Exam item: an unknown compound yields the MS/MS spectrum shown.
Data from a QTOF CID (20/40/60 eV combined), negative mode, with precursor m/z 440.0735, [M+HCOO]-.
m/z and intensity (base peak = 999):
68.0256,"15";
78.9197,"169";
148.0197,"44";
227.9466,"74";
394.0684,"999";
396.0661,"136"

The [M+HCOO]- assignment implies a neutral mass of 440.0735 - 44.9982 = 395.0753 Da.
The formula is C16H19BrFN5O (-1.0 ppm, RDBE 9).
Working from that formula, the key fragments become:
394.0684 C16H18BrFN5O-, loss of formic acid from the adduct (CH2O2)
227.9466 C8H4BrFNO-, loss of C9H16N4O2
78.9197 Br-, loss of C17H20FN5O3; bromide
Parts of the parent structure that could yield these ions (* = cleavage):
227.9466 *C(=O)NCc1cc(F)ccc1Br
With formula C16H19BrFN5O, the structure that explains the spectrum is O=C(NCc1cc(F)ccc1Br)N1CCCC(Cn2ccnn2)C1.
